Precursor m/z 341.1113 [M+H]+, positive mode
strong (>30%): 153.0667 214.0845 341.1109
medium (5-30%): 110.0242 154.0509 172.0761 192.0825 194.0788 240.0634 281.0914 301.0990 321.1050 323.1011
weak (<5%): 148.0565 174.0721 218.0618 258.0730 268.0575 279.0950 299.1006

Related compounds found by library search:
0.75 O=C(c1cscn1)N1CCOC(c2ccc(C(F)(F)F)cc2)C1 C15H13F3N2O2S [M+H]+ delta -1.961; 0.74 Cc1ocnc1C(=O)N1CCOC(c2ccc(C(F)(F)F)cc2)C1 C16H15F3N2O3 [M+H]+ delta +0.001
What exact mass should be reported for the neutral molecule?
340.1035
Possible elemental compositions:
C16H15F3N2O3 (+1.6 ppm), C22H16N2S (+1.8 ppm), C10H20N4O7S (-3.7 ppm), C17H22FO2PS (-6.4 ppm), C16H21ClN2O2S (+8.2 ppm); 87 CHNOPSFCl formulas within 10 ppm
Chemical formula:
C16H15F3N2O3
Which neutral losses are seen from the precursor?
H2O (water) to 323.1011
2D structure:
Cc1cc(C(=O)N2CCOC(c3ccccc3C(F)(F)F)C2)no1
Which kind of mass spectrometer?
Bruker timsTOF Pro 2
Which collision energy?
20 eV
CCS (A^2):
169.1
